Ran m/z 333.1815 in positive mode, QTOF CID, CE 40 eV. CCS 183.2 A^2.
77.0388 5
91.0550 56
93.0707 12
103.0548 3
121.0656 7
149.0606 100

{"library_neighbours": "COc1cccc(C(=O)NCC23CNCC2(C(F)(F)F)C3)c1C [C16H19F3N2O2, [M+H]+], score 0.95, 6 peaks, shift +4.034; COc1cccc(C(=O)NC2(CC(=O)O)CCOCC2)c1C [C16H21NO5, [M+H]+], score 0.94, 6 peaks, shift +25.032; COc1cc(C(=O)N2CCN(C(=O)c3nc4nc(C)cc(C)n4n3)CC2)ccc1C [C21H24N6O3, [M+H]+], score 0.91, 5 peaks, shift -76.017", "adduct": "[M+H]+", "neutral_mass": "332.1736", "candidate_formulas": "C15H25FN2O5 (-1.6 ppm), C18H24N2O4 (+1.9 ppm), C13H24F4N2O3 (+5.8 ppm), C15H25F5O2 (-9.8 ppm); 35 CHNOPSFCl formulas within 10 ppm", "formula": "C18H24N2O4", "smiles": "COc1cccc(C(=O)NC2CCC(=O)NC2C2CCCO2)c1C"}
